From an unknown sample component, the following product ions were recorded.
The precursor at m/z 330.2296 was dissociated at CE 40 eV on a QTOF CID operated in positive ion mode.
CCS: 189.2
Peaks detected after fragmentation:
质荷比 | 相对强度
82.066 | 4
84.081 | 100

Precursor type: [M+H]+
Anyone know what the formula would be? C18H27N5O
Which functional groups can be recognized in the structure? amide; tertiary amine; piperazine; pyrrolidine; pyrimidine
Structure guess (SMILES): CN1CCCC1C(=O)N1CCN(c2ncc3c(n2)CCCC3)CC1
